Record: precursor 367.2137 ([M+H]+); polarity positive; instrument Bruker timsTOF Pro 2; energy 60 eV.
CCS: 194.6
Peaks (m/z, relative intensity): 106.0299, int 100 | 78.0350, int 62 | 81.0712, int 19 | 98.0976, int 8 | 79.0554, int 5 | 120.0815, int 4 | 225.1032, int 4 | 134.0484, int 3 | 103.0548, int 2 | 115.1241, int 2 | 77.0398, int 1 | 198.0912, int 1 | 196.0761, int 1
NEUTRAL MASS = 366.2056
CANDIDATE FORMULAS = C15H32Cl2N6 (-0.3 ppm), C14H26N10S (+0.4 ppm), C13H28ClFN8O (+1.5 ppm), C21H26N4O2 (+2.3 ppm), C15H28F2N4O4 (-3.9 ppm); 40 CHNOPSFCl formulas within 10 ppm
FORMULA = C21H26N4O2
FRAGMENTS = 225.1032 C14H13N2O+; 134.0484 C7H6N2O+; 120.0815 C8H10N+; 106.0299 C6H4NO+; 98.0976 C6H12N+; 81.0712 C6H9+; 79.0554 C6H7+; 78.0350 C5H4N+
SMILES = NC1CCC(NC(=O)C(Cc2ccccc2)NC(=O)c2cccnc2)CC1
